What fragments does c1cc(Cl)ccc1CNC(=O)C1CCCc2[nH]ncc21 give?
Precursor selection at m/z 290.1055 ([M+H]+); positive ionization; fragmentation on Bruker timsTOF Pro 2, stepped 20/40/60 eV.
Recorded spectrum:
290.1069 999
125.0158 839
89.0392 82
121.0768 66
99.0002 45
90.0466 28
Ion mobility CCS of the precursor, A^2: 177.6
